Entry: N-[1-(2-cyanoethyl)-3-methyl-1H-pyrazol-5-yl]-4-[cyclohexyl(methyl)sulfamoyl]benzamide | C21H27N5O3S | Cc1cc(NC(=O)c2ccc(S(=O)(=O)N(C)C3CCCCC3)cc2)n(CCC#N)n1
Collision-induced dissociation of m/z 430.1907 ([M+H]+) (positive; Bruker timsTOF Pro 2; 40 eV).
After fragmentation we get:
- FAINT: 254.1150,430.1898 [C21H28N5O3S+]
- MODERATE: 77.0386 [C6H5+],99.0556,134.0601,200.0820 [C11H10N3O+],282.0974,348.1123 [C15H18N5O3S+],359.1535 [C18H23N4O2S+]
- INTENSE: 105.0337 [C7H5O+],134.0717 [C7H8N3+],198.0224 [C8H8NO3S+],216.1388,277.0759,280.1005 [C14H18NO3S+],295.0863
Ion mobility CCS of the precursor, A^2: 218.6
